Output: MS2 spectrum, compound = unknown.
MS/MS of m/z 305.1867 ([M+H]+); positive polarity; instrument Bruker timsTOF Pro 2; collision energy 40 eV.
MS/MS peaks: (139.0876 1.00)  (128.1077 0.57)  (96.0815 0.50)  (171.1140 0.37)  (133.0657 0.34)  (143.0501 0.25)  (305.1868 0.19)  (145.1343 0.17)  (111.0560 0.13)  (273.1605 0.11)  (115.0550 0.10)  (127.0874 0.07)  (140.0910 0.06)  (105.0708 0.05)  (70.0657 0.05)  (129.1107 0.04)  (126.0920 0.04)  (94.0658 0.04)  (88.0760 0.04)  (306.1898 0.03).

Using [M+H]+, the arithmetic 305.1867 - 1.0073 gives 304.1794 Da for M.
15 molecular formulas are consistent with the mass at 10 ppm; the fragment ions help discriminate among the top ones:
C17H24N2O3 +2.4 ppm, 96%
C11H25N6O2P +5.8 ppm, 79%
C10H21FN8O2 +7.5 ppm, 79%
Consensus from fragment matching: C17H24N2O3 (+2.4 ppm error, RDBE 7).
Peak-by-peak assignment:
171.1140 C8H15N2O2+, loss of C9H10O
139.0876 C7H11N2O+, loss of C10H14O2
133.0657 C9H9O+, loss of C8H16N2O2
128.1077 C7H14NO+, loss of C10H11NO2
96.0815 C6H10N+, loss of C11H15NO3
Cleaved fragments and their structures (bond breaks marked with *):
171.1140 *C(=O)NC1CCN(CCOC)C1
139.0876 *CCN1CCC(NC(*)=O)C1
133.0657 *C1(O)Cc2ccccc2C1
128.1077 *C1CCN(CCOC)C1
Hence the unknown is COCCN1CCC(NC(=O)C2(O)Cc3ccccc3C2)C1, corresponding to C17H24N2O3.
